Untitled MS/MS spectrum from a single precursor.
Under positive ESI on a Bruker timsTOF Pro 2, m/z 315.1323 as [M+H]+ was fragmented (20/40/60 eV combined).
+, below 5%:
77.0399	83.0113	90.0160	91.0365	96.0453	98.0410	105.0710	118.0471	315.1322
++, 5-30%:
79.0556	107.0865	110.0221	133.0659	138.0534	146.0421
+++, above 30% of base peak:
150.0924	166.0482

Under [M+H]+, neutral M equals 315.1323 - 1.0073 = 314.1250 Da.
Only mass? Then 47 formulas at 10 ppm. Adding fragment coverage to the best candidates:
C10H15FN8O3 -0.3 ppm, 100%
C8H17F3N8S +0.4 ppm, 100%
C12H18F4N2O3 -1.1 ppm, 100%
C15H17F3N2O2 +2.6 ppm, 100%
C8H14F4N8O +7.5 ppm, 100%
No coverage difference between C15H17F3N2O2 and C10H15FN8O3 was observed; formula = C15H17F3N2O2 (+2.6 ppm, RDBE 7).
Explaining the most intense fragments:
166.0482 C6H7F3NO+, loss of C9H11NO
138.0534 C5H7F3N+, loss of C10H11NO2
118.0471 C5H6F2N+, loss of C10H12FNO2
110.0221 C3H3F3N+, loss of C12H15NO2
Fragment-to-structure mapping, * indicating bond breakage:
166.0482 *C1CC(=O)N(CC(F)(F)F)C1
110.0221 *CN(*)CC(F)(F)F
The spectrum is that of 4-ethyl-N-[5-oxo-1-(2,2,2-trifluoroethyl)pyrrolidin-3-yl]benzamide, C15H17F3N2O2, SMILES C1(NC(=O)c2ccc(CC)cc2)CC(=O)N(CC(F)(F)F)C1.
